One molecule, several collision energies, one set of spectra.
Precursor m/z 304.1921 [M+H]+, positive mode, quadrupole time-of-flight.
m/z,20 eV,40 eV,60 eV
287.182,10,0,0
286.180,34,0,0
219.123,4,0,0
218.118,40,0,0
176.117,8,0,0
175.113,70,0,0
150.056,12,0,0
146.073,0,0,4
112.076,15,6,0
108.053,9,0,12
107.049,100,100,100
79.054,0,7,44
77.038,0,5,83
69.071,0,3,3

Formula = C18H25NO3
Smiles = CC(O)(C(=O)NCc1ccc(OC2CCCC2)cc1)C1CC1
